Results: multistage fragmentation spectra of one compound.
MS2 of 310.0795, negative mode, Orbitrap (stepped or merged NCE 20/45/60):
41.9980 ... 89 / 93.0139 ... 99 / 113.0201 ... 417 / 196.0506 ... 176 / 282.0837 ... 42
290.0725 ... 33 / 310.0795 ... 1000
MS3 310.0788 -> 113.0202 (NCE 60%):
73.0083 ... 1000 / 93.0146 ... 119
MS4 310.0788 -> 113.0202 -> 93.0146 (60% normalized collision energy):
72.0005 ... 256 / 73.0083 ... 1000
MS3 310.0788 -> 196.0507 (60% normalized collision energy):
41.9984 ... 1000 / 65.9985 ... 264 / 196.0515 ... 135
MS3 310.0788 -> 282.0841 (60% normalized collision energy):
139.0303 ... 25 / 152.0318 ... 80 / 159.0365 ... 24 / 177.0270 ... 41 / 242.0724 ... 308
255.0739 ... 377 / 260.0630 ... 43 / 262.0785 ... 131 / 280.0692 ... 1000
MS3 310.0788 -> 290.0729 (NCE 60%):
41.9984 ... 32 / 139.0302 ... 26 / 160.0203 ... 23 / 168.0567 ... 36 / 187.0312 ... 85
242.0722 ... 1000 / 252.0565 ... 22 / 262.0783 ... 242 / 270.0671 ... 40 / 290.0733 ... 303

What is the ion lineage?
C17H10F2N3O- -(C11H7N3O)-> C6H3F2- -(FH)-> C6H2F-
C17H10F2N3O- -(C6H4F2)-> C11H6N3O-
C17H10F2N3O- -(CO)-> C16H10F2N3-
C17H10F2N3O- -(FH)-> C17H9FN3O-
1. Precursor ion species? [M-H]-
2. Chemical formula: C17H11F2N3O
3. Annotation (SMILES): O=C(Nc1cnc(-c2ccccc2)nc1)c1ccc(F)c(F)c1
